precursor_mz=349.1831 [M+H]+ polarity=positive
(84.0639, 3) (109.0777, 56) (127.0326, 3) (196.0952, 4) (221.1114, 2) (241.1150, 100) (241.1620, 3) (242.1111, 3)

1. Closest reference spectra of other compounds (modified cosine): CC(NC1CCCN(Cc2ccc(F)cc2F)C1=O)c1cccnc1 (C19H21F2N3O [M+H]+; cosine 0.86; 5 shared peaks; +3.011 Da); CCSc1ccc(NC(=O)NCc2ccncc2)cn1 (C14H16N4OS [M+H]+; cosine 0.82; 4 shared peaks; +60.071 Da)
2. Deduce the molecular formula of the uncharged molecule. C18H22F2N4O
3. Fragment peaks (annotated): 241.1150 C12H15F2N2O+
4. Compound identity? 1-[(2,4-difluorophenyl)methyl]-3-{[1-(1-methyl-1H-pyrazol-5-yl)ethyl]amino}piperidin-2-one
5. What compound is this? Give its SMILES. N1(Cc2ccc(F)cc2F)CCCC(NC(C)c2ccnn2C)C1=O
6. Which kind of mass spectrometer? Bruker timsTOF Pro 2
7. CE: 20 eV
8. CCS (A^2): 253.9
